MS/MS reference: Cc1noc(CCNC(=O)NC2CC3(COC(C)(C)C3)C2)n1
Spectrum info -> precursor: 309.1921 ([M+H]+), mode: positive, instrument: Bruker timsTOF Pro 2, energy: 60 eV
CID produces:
TALL, 30-100%: 99.056 | MEDIUM, 5-30%: 111.056, 91.055, 79.055, 77.039 | SHORT, 0-5%: 93.070, 83.025
